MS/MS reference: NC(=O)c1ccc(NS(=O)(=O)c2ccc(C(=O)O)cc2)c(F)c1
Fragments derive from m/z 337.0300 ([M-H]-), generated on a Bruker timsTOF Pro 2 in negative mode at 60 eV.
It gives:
89.027 17 / 90.035 8 / 93.035 37 / 105.022 7 / 109.034 13 / 110.042 80 / 132.033 20 / 135.036 25 / 153.047 32 / 165.058 6 / 166.066 100 / 184.057 12 / 186.072 14 / 191.062 76 / 209.052 6 / 211.067 19
Collision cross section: 174.1
